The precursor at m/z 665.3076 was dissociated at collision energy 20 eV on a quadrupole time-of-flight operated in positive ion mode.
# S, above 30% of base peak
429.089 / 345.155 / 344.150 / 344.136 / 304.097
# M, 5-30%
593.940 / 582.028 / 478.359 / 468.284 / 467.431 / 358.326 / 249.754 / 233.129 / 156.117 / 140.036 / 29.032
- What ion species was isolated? [2M+Na]+
- Monoisotopic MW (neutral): 321.1576
- Which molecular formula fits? C17H23NO5
- Note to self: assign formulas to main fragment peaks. 140.036 C6H6NO3+
- Substructures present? ester, amide, alcohol, methoxy, benzene ring, pyrrolidine
- SMILES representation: COC(=O)C1CC(O)CN1C(=O)CCOc1cccc(C)c1C
